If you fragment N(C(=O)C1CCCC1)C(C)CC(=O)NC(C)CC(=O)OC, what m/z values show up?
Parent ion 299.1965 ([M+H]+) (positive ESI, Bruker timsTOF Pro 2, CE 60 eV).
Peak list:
69.034 28; 69.071 47; 70.030 5; 75.044 2; 77.041 4; 79.056 2
86.061 75; 96.081 8; 97.065 9; 102.056 11; 114.092 100; 118.088 8
128.072 2
